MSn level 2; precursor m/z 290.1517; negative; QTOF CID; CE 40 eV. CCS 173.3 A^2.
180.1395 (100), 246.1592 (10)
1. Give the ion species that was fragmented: [M-H]-
2. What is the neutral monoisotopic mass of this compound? 291.1583
3. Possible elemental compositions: C15H21N3O3 (+2.4 ppm), C15H21F4N (-7.0 ppm), C8H18FN9O2 (+7.7 ppm), C12H25N3O3S (-9.2 ppm); 14 CHNOPSFCl formulas within 10 ppm
4. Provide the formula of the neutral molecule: C15H21N3O3
5. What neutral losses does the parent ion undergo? CO2 (carbon dioxide) to 246.1592
6. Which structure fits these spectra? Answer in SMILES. O=C(O)c1cnn(CC(=O)N2CC3CCCCCC3C2)c1
